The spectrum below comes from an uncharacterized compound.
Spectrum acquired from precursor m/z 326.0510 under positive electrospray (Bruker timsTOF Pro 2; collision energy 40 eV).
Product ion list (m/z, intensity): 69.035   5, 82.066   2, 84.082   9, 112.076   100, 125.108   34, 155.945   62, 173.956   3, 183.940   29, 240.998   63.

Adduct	[M+H]+
Precursor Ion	C13H17BrN3O2+
Fragments	240.998 C9H10BrN2O+; 183.940 C6H3BrNO+; 155.945 C5H3BrN+; 125.108 C7H13N2+; 112.076 C6H10NO+
Formula	C13H16BrN3O2
Rdbe	7
Name	3-bromo-N-methyl-N-[2-(2-oxopyrrolidin-1-yl)ethyl]pyridine-2-carboxamide
Smiles	n1cccc(Br)c1C(=O)N(C)CCN1CCCC1=O
